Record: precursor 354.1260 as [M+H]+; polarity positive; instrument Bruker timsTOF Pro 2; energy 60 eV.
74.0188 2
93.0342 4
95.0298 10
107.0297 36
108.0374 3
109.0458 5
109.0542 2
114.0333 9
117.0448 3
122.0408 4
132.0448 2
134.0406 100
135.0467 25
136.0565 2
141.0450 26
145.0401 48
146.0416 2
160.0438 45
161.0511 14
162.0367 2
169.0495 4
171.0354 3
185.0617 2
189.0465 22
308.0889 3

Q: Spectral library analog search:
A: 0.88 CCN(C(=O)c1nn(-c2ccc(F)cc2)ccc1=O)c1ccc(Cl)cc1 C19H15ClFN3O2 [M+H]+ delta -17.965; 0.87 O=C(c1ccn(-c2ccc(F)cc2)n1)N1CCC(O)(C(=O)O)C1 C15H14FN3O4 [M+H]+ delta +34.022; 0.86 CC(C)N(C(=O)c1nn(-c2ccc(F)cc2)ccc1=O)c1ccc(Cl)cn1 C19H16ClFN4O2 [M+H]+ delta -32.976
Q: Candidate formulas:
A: C19H16FN3O3 (+3.3 ppm), C15H20F4NO2P (+5.5 ppm), C18H24ClNO2S (-8.2 ppm), C16H18ClF2N5 (-8.9 ppm), C13H21ClFN3O5 (+9.5 ppm); 82 CHNOPSFCl formulas within 10 ppm
Q: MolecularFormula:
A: C19H16FN3O3
Q: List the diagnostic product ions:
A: 109.0458 = fluorobenzyl
Q: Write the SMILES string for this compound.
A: c1(C(=O)Nc2ccccc2OCC)nn(-c2ccc(F)cc2)ccc1=O
